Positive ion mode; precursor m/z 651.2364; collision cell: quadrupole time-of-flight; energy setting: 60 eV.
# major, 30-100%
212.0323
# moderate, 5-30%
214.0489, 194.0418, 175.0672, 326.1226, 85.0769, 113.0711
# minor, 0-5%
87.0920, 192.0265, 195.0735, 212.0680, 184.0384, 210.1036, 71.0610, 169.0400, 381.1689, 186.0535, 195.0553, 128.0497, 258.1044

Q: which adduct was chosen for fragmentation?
[2M+H]+
Predicted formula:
C14H14F3N5O
Label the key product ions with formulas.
326.1226 C14H15F3N5O+; 113.0711 C5H9N2O+; 87.0920 C4H11N2+; 85.0769 C4H9N2+
Best-matching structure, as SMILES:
O=C(c1nnn(-c2ccccc2)c1C(F)(F)F)N1CCNCC1
